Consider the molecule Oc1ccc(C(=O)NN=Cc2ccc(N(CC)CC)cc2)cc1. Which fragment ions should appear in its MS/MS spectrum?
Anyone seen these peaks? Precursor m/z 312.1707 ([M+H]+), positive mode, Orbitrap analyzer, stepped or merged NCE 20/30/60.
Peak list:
#m/z,Rel. Int.
79.054,5
105.070,7
120.081,7
121.028,28
131.060,80
133.089,7
138.055,6
145.076,8
146.084,49
148.112,7
159.092,10
161.107,9
175.123,91
192.149,26
283.132,6
312.171,100
